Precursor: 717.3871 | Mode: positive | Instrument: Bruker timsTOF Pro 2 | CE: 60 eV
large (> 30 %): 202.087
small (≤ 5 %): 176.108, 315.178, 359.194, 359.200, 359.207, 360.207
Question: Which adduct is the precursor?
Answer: [2M+H]+
Question: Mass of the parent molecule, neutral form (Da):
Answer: 358.1893
Question: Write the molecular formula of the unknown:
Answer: C20H26N2O4
Question: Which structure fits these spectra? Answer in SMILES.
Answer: c1cc(N2CCCCC2=O)ccc1C(=O)N1CCCC(CCC(=O)O)C1
